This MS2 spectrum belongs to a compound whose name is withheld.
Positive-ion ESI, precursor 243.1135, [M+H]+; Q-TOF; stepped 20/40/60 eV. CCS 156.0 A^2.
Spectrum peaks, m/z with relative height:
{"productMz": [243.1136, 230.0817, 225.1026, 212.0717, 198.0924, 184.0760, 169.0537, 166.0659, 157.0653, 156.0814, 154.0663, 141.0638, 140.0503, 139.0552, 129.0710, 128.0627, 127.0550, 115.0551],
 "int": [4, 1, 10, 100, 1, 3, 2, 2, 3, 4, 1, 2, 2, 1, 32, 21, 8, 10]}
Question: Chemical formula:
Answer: C14H14N2O2
Question: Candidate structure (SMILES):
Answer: CNC(=O)c1cc(-c2ccccc2)c(C)[nH]c1=O
Question: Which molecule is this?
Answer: N,6-dimethyl-2-oxo-5-phenyl-1,2-dihydropyridine-3-carboxamide
